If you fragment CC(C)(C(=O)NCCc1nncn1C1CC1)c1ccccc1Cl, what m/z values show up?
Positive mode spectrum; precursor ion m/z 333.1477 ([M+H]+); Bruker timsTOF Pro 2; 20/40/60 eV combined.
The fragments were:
89.040: 2, 124.088: 6 [C6H10N3+], 125.016: 83 [C7H6Cl+], 136.088: 34, 153.048: 19 [C9H10Cl+], 153.115: 16 [C7H13N4+], 163.099: 5 [C8H11N4+], 315.138: 7 [C17H20ClN4+], 333.148: 100 [C17H22ClN4O+]
